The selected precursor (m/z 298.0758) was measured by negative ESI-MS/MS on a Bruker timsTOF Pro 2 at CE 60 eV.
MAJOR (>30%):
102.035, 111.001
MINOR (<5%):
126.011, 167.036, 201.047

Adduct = [M-H]-
Formula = C16H14ClN3O
Rdbe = 11
Smiles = c1ccc(C#N)c(CNc2ccc(Cl)cc2C(=O)NC)c1
